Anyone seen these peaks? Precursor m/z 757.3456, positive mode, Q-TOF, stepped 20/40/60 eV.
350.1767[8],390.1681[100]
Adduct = [2M+Na]+
Neutral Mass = 367.1784
Formula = C22H25NO4
Fragments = 390.1681 C22H25NNaO4+; 350.1767 C22H24NO3+
Groups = amide; phenol; benzene ring
Smiles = CC1CCN(C(=O)c2ccc(OC3CCOCC3)cc2)c2c(O)cccc21
